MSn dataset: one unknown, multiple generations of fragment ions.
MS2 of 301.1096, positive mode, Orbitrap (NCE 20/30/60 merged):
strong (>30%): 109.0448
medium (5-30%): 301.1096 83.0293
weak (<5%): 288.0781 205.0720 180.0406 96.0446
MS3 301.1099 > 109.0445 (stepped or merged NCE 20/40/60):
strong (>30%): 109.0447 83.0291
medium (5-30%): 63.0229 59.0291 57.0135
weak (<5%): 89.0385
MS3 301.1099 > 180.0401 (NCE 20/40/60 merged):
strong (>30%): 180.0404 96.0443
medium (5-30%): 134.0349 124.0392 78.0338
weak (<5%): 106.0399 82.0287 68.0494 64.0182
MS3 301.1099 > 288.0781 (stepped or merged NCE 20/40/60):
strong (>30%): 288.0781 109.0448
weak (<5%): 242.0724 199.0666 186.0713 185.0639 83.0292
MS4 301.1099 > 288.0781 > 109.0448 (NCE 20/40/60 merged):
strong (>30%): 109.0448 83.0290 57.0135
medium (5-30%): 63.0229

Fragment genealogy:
C15H14FN4O2+ -(C8H8N4O2)-> C7H6F+
Precursor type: [M+H]+. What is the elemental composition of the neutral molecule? C15H13FN4O2. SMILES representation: c1cc(C(=O)N(C)Cc2ccccc2F)c2n[nH]c(=O)n2c1.
